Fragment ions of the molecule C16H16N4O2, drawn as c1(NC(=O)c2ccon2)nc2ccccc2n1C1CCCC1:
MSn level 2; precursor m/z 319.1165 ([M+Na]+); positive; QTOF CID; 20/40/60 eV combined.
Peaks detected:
mz,intensity,formula
160.051,100,C8H6N3O+
228.114,47,C13H14N3O+
319.117,44,C16H16N4NaO2+
132.056,14,C7H6N3+
105.045,4,
117.046,3,C7H5N2+
92.050,3,
